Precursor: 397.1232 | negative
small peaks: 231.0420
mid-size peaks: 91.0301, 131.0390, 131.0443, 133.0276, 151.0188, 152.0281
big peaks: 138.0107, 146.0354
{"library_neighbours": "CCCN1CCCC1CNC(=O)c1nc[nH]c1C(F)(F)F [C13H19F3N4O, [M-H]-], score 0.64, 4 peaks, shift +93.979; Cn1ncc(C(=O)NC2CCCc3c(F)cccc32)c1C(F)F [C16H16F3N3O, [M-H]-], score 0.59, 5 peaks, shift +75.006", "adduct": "[M-H]-", "formula": "C18H21ClF2N4O2", "fragments": "146.0354 C7H4N3O-; 138.0107 C5HFN3O-; 131.0443 C5H5F2N2-; 91.0301 C5H3N2-", "smiles": "Cn1ncc(C(=O)NCC(c2ccccc2Cl)N2CCOCC2)c1C(F)F", "instrument": "Bruker timsTOF Pro 2", "collision_energy": "60 eV", "ccs": "200.2"}
